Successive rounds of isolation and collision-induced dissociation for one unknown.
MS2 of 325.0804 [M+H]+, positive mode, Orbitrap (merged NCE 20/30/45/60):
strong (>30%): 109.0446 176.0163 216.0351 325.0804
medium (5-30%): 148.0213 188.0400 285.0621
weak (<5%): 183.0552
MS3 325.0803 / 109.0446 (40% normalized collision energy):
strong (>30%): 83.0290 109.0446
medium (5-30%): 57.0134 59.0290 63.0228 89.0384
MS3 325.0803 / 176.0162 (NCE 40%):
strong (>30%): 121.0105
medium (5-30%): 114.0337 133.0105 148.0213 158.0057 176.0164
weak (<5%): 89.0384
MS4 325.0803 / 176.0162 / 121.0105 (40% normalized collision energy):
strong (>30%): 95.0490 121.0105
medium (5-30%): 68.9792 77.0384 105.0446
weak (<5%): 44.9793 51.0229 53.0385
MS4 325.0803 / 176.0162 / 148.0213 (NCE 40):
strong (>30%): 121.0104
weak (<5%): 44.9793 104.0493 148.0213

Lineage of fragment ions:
C18H14FN2OS+, minus C11H8N2OS gives C7H6F+
C18H14FN2OS+, minus C9H8FN gives C9H6NOS+, minus C2HNO gives C7H5S+
C18H14FN2OS+, minus C9H8FN gives C9H6NOS+, minus CO gives C8H6NS+
1. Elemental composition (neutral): C18H13FN2OS
2. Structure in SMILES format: N#CCSc1nccc2c(OCc3ccc(F)cc3)cccc12
